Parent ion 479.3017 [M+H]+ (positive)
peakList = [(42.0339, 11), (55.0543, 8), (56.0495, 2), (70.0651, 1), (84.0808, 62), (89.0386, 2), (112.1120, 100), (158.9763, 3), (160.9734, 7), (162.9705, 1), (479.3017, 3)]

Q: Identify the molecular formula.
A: C28H38N4O3
Q: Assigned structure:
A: c1cc(-c2cc(NC3CCN(C)CC3)c3cc(OC)c(OCCCN4CCCC4)cc3n2)oc1C
Q: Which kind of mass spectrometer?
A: Orbitrap ID-X, MSn scans merged into one pseudo-MS2
Q: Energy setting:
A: stepped or merged NCE 20/30/40/60
